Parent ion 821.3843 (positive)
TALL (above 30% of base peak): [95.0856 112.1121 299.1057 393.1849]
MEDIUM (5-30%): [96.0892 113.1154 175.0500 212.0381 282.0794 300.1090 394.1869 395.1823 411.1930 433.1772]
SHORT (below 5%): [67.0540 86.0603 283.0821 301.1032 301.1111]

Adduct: [2M+H]+
Neutral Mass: 410.1875
Formula: C20H30N2O5S
Precursor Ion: C40H61N4O10S2+
Smiles: CC1(CO)CCCC1NC(=O)CCc1ccc(S(=O)(=O)N2CCOCC2)cc1
Name: N-[2-(hydroxymethyl)-2-methylcyclopentyl]-3-[4-(morpholine-4-sulfonyl)phenyl]propanamide
Instrument: Bruker timsTOF Pro 2
Collision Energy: 60 eV
Ccs: 279.2
